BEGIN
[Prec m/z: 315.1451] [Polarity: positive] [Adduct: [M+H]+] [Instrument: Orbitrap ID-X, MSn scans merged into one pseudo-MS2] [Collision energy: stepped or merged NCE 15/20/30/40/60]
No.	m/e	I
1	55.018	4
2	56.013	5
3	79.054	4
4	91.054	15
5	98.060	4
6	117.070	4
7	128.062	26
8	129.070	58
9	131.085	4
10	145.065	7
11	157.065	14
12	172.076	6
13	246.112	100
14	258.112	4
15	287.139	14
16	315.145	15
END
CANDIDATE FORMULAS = C16H18N4O3 (-0.2 ppm), C14H20F2N4S (+0.5 ppm), C11H19ClN8O (+2.5 ppm); 21 CHNOPSFCl formulas within 5 ppm
FORMULA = C16H18N4O3
GROUPS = carboxylic acid, amide, benzene ring, pyrrolidine
SMILES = O=C(O)C1CN(C(=O)CCn2ccnn2)CC1c1ccccc1
